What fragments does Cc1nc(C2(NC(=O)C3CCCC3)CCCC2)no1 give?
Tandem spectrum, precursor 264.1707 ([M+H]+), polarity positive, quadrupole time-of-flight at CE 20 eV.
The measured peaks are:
30-100%: m/z 151.0873 / 168.1136
5-30%: m/z 69.0699 / 84.0810 / 97.0648 / 109.0765 / 114.0914 / 264.1704
